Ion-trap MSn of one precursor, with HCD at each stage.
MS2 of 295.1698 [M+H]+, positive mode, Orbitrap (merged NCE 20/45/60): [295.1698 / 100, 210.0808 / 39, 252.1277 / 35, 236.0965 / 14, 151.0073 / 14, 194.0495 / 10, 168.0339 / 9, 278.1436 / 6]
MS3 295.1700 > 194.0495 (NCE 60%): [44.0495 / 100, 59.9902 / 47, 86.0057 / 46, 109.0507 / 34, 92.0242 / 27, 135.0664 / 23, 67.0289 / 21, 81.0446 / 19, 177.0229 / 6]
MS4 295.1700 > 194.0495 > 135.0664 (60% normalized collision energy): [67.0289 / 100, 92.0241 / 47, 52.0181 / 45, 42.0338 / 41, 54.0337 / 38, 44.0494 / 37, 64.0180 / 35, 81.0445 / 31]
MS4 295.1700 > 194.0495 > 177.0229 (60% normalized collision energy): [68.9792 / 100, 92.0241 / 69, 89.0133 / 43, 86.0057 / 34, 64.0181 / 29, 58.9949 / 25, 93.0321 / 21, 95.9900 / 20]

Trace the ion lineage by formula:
C13H23N6S+ -(C6H15N)-> C7H8N5S+ -(CHNS)-> C6H7N4+
C13H23N6S+ -(C6H15N)-> C7H8N5S+ -(H3N)-> C7H5N4S+
What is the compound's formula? C13H22N6S. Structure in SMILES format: CCCNc1nc(SCCC)nc2c1cnn2CCN.
